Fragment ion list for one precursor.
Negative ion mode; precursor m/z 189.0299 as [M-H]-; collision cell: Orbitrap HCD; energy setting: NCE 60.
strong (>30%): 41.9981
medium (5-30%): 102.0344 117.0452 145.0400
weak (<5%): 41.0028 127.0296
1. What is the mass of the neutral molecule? 190.0378
2. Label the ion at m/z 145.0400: C8H5N2O-
3. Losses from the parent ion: CO2 (carbon dioxide) to 145.0400
4. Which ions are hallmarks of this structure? 41.9981 = cyanate
5. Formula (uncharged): C9H6N2O3
6. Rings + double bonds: 8
7. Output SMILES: O=C(O)c1n[nH]c(=O)c2ccccc12
